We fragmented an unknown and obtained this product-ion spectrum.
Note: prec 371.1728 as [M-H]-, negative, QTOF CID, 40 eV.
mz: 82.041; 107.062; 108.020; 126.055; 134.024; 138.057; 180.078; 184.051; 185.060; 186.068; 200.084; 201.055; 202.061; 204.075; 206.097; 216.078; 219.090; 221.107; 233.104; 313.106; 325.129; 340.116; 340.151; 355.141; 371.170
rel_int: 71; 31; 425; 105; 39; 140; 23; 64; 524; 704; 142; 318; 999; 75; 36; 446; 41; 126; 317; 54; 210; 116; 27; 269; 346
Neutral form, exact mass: 372.1798
Give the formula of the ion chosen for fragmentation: C19H23N4O4-
Product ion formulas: 216.078 C11H10N3O2-; 202.061 C10H8N3O2-; 186.068 C10H8N3O-
What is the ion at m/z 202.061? C10H8N3O2-
Identify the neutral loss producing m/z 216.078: C8H13NO2
State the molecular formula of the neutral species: C19H24N4O4
Rings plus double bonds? 10
Functional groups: amide, lactam, methoxy, benzene ring, pyrazole
Can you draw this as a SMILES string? n1(Cc2cccc(OC)c2OC)nccc1NC(=O)C1CC(=O)N(CC)C1
